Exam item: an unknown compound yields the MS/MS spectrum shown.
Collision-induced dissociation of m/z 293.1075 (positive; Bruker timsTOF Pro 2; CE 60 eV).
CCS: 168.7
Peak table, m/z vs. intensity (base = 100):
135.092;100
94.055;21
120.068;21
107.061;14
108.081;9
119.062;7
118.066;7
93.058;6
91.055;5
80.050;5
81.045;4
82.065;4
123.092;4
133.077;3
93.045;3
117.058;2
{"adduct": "[M+H]+", "formula": "C13H16N4O2S", "smiles": "O=S(=O)(NCc1cn2c(n1)CCCC2)c1cccnc1"}
